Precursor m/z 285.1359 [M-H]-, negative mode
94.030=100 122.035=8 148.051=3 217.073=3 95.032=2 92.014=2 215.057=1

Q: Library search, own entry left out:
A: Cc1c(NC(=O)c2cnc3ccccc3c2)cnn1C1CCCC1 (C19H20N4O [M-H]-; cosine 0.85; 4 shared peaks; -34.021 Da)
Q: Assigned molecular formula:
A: C15H18N4O2
Q: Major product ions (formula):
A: 122.035 C5H4N3O-, 94.030 C5H4NO-
Q: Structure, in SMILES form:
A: Cc1cc(NC(=O)c2cccc(=O)[nH]2)nn1C(C)C1CC1
Q: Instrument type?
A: Bruker timsTOF Pro 2
Q: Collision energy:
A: 40 eV
Q: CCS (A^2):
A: 178.0
